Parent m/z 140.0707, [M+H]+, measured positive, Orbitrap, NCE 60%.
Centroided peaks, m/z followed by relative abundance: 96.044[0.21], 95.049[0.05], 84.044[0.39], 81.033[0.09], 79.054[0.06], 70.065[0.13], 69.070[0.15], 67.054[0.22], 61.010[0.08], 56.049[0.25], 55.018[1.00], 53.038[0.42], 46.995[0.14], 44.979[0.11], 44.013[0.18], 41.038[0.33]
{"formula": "C7H9NO2", "groups": "imide", "name": "Rolziracetam", "smiles": "O=C1CCC2CCC(=O)N12"}
